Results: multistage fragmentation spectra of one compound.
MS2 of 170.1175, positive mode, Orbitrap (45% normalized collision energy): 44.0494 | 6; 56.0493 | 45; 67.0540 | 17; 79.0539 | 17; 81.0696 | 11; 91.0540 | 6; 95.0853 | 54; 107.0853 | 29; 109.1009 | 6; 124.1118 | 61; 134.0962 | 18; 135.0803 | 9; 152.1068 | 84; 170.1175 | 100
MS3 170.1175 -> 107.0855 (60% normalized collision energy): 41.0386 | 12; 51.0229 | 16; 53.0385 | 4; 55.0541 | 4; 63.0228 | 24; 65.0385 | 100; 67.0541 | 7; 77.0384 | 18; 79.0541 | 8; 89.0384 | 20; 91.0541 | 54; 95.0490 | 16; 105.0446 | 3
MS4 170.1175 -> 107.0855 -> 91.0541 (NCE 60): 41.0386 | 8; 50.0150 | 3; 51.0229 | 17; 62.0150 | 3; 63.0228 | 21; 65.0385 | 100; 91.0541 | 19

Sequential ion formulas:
C9H16NO2+ -(CH5NO2)-> C8H11+ -(CH4)-> C7H7+
{"adduct": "[M+H]+", "formula": "C9H15NO2", "smiles": "O=C(O)C1C2CCCC1CNC2", "name": "3-azabicyclo[3.3.1]nonane-9-carboxylic acid"}
